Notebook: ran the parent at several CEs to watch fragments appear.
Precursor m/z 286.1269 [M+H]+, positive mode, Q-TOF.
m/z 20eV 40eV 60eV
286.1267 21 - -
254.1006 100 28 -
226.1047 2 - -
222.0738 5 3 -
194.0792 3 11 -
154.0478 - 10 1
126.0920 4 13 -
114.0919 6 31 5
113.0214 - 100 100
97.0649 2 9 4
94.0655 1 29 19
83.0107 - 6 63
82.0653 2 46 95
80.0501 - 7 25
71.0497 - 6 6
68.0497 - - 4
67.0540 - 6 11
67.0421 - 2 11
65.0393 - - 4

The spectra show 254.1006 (C10H15F3NO3+) as the strongest signal at low energy, with 113.0214 (C3H4F3O+) taking its place at high energy.
Assigned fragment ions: 254.1006 C10H15F3NO3+; 194.0792 C8H11F3NO+; 126.0920 C7H12NO+; 114.0919 C6H12NO+; 113.0214 C3H4F3O+; 94.0655 C6H8N+; 83.0107 C2H2F3+; 82.0653 C5H8N+
Deduce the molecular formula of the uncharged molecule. C11H18F3NO4
SMILES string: O(CC(=O)N1CC(OC)CC1COC)CC(F)(F)F
